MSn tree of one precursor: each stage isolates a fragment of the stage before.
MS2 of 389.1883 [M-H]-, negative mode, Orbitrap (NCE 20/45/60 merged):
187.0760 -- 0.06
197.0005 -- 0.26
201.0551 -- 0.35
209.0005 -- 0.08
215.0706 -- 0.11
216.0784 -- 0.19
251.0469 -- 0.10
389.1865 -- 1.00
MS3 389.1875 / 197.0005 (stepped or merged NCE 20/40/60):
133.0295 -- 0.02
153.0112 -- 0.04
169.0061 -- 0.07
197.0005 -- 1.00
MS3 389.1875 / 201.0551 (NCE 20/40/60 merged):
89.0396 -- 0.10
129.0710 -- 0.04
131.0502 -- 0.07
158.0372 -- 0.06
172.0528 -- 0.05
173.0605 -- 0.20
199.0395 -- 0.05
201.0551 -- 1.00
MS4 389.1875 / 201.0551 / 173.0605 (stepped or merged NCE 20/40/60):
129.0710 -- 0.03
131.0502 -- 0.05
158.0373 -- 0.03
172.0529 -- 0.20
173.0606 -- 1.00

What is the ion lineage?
C23H30ClO3-, minus C14H24 gives C9H6ClO3-
C23H30ClO3-, minus C11H21Cl gives C12H9O3-, minus CO gives C11H9O2-
- Molecular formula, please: C23H31ClO3
- Likely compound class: Prenol lipids / Sesquiterpenoids
- Substance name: Ilicicolin A
- Tentative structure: CC(C)=CCCC(C)=CCCC(C)=CCc1c(O)c(Cl)c(C)c(C=O)c1O
